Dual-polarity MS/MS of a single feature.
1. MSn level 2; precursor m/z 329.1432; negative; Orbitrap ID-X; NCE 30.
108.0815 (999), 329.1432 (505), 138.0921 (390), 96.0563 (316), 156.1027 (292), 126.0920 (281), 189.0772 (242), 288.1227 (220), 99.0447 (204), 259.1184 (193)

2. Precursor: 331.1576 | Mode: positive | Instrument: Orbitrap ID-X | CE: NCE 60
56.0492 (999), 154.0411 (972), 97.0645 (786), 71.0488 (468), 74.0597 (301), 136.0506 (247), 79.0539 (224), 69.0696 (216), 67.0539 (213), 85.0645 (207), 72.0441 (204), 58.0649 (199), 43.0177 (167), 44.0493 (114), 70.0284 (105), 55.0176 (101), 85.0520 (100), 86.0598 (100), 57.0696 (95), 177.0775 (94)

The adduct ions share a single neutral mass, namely 330.1505 from 329.1432 as [M-H]-; 330.1503 from 331.1576 as [M+H]+.
1. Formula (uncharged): C14H20F2N4O3
2. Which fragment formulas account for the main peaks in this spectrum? from the [M+H]+ precursor, 154.0411 C6H5FN3O+; 97.0645 C6H9O+; 74.0597 C3H8NO+; 71.0488 C4H7O+; 56.0492 C3H6N+
3. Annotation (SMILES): Cn1ncc(NC(=O)N2CCOC(C3CCCO3)C2)c1C(F)F
